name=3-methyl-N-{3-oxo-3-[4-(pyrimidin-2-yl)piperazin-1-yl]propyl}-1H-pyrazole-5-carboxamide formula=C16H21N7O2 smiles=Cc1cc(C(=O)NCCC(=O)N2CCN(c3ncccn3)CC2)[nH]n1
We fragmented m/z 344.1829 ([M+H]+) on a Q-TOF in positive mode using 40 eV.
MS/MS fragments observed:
109.0399 100 C5H5N2O+
122.0717 23 C6H8N3+
126.0661 4 C5H8N3O+
138.0668 39 C6H8N3O+
148.0872 6 C8H10N3+
149.0827 2 C7H9N4+
165.1140 16 C8H13N4+
180.0772 3 C8H10N3O2+
219.1244 8 C11H15N4O+
